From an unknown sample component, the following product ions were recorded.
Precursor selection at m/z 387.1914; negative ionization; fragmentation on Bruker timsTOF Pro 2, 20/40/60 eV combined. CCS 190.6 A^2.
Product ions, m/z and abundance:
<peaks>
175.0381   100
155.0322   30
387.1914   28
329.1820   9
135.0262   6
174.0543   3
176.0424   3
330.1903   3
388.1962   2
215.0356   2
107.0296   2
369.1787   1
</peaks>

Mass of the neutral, [M-H]- basis: 387.1914 + 1.0073 = 388.1987 Da
80 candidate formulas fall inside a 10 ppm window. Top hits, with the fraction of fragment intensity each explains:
C14H25FN8O4 +1.0 ppm, 98%
C19H27F3N2O3 +3.3 ppm, 98%
C17H24N8O3 +4.0 ppm, 97%
C15H26F2N8S +4.5 ppm, 97%
C17H32N4O2S2 +5.2 ppm, 98%
The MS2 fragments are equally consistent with C19H27F3N2O3 and with C14H25FN8O4; C19H27F3N2O3 is the formula (+3.3 ppm, RDBE 6).
Main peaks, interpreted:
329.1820 C17H24F3N2O-, loss of C2H2O2
175.0381 C8H6F3O-, loss of C11H20N2O2
174.0543 C8H7F3N-, loss of C11H19NO3
Proposed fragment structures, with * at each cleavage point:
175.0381 *Oc1ccc(C(F)(F)F)cc1C
The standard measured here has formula C19H27F3N2O3 and structure Cc1cc(C(F)(F)F)ccc1OCC(=O)NCC1CN(CC(C)C)CCO1.
